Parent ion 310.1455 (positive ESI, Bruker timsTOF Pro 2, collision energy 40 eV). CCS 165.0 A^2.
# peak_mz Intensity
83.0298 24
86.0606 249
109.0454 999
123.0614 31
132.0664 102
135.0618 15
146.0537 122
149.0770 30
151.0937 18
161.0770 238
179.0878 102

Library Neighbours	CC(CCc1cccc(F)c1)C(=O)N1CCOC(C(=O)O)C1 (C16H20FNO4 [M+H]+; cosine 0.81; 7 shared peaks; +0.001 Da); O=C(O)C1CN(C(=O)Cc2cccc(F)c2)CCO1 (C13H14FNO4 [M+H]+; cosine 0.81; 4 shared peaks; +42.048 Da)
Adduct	[M+H]+
Neutral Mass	309.1376
Formula	C16H20FNO4
Precursor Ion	C16H21FNO4+
Fragments	179.0878 C11H12FO+, 161.0770 C11H10F+, 149.0770 C10H10F+, 146.0537 C10H7F+, 132.0664 C5H10NO3+, 123.0614 C8H8F+, 109.0454 C7H6F+, 86.0606 C4H8NO+
Diagnostic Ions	109.0454 = fluorobenzyl
Smiles	C1(C(=O)O)CN(C(=O)CC(C)Cc2cccc(F)c2)CCO1
